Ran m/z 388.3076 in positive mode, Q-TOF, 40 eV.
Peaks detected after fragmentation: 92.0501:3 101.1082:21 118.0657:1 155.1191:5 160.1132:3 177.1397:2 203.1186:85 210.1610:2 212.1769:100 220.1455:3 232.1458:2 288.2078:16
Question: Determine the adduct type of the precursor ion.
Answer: [M+H]+
Question: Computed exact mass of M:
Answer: 387.2998
Question: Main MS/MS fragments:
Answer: 288.2078 C17H26N3O+; 220.1455 C12H18N3O+; 212.1769 C11H22N3O+; 203.1186 C12H15N2O+; 155.1191 C8H15N2O+; 101.1082 C5H13N2+; 92.0501 C6H6N+
Question: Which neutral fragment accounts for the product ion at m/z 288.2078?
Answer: C5H12N2
Question: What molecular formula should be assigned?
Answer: C22H37N5O
Question: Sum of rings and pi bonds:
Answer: 7
Question: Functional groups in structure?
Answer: tertiary amine, urea, pyridine, piperidine, piperazine
Question: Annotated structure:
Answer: CC(C)C(CNC(=O)N1CCC(Cc2cccnc2)CC1)N1CCN(C)CC1
